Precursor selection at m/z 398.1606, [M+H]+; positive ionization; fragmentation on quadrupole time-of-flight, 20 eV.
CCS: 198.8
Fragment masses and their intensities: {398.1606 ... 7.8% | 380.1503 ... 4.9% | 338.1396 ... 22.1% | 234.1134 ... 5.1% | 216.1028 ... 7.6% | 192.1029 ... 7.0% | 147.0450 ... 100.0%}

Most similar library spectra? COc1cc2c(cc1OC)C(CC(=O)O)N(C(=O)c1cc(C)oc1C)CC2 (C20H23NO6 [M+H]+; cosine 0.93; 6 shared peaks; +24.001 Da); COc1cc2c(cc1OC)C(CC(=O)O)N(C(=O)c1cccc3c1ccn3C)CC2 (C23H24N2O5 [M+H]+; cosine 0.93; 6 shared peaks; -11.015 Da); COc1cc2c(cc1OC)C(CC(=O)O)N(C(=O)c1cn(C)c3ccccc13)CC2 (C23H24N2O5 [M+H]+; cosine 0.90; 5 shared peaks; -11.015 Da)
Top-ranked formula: C22H23NO6
Determine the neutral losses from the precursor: C2H4O2 (acetic acid) to 338.1396
Tentative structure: COc1cc2c(cc1OC)C(CC(=O)O)N(C(=O)c1ccc3c(c1)CCO3)CC2
Which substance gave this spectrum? 2-[2-(2,3-dihydro-1-benzofuran-5-carbonyl)-6,7-dimethoxy-1,2,3,4-tetrahydroisoquinolin-1-yl]acetic acid
